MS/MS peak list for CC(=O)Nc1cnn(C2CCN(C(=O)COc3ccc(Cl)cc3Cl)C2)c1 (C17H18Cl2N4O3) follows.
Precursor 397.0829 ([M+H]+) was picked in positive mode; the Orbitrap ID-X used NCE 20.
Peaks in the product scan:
Dominant (>30%): 397.0825 [C17H19Cl2N4O3+],272.0239 [C12H12Cl2NO2+],111.0675
Intermediate (5-30%): 379.0721 [C17H17Cl2N4O2+],355.0718 [C15H17Cl2N4O2+],254.0133 [C12H10Cl2NO+],235.1186 [C11H15N4O2+]
Minor (<5%): 244.0288 [C11H12Cl2NO+],195.1237 [C9H15N4O+],70.0648 [C4H8N+]
